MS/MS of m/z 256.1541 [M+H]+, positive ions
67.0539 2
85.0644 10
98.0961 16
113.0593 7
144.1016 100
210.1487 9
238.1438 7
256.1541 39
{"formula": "C13H21NO4", "smiles": "CC1CCCN(C(=O)C2CCCOC2)C1C(=O)O", "instrument": "Orbitrap ID-X", "collision_energy": "20% (normalized)"}
